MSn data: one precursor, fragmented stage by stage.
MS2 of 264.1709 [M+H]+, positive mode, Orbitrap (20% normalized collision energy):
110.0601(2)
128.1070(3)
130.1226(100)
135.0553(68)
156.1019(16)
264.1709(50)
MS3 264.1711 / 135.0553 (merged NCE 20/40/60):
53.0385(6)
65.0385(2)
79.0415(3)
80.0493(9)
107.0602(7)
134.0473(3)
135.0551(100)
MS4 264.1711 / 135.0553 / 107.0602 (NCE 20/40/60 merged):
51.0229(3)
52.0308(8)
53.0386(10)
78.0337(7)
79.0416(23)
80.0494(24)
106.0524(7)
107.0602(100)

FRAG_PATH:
C14H22N3O2+, minus C7H15NO gives C7H7N2O+, minus CO gives C6H7N2+
formula	C14H21N3O2
smiles	CCN(CC1CCCO1)C(=O)Nc1ccncc1C
name	3-ethyl-1-(3-methylpyridin-4-yl)-3-[(oxolan-2-yl)methyl]urea
